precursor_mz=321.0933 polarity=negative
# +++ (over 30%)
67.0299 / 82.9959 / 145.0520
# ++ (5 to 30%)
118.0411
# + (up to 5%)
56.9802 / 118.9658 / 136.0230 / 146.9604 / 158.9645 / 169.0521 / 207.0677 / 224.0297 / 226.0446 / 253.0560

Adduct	[M-H]-
Candidate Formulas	C14H23ClO4S (+0.1 ppm), C13H23O5PS (+0.6 ppm), C16H14N6S (+1.6 ppm), C11H21ClF2O6 (+3.4 ppm); 35 CHNOPSFCl formulas within 5 ppm
Formula	C16H14N6S
Smiles	c1cnc2ncnc(NCC(c3ccsc3)n3cccn3)c2c1
Instrument	Orbitrap ID-X
Collision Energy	60% (normalized)
